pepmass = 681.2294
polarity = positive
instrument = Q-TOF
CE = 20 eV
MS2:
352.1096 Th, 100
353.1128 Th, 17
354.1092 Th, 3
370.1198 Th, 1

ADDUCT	[2M+Na]+
FORMULA	C17H19N3O2S
